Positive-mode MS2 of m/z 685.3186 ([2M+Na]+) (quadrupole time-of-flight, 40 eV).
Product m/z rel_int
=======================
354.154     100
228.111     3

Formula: C16H21N5O3. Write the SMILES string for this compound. CCC(C(=O)Nc1cc(C)on1)N1CCc2nn(C)c(=O)cc2C1.
